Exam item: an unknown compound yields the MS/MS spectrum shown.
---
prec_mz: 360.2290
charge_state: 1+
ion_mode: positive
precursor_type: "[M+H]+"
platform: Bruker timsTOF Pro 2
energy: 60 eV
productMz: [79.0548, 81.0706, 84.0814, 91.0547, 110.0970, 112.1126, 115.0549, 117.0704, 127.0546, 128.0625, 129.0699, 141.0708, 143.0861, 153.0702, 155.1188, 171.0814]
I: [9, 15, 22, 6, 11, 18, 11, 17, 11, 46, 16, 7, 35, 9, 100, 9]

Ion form [M+H]+; neutral M computed as 360.2290 - 1.0073 = 359.2217.
28 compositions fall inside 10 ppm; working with C20H29N3O3 (+2.3 ppm; RDBE 8).
Fragment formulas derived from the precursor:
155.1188 C8H15N2O+, loss of C12H15NO2
143.0861 C11H11+, loss of C9H19N3O3
128.0625 C10H8+, loss of C10H22N3O3
112.1126 C7H14N+, loss of C13H16N2O3
84.0814 C5H10N+, loss of C15H20N2O3; tetrahydropyridinium (piperidine type)
What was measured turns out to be CN1CCCC1CCNC(=O)N1CCC(c2ccccc2C(=O)O)CC1, i.e. C20H29N3O3.
